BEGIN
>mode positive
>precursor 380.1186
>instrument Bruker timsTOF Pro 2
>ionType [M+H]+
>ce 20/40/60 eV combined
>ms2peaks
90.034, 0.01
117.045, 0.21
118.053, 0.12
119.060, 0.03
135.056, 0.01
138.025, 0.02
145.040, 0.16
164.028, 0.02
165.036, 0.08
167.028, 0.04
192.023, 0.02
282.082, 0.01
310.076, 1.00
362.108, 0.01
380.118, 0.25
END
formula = C19H17N5O2S
smiles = c12cc(NC(=O)c3ccnc4[nH]ccc34)ccc1nc(NC(=O)CCC)s2
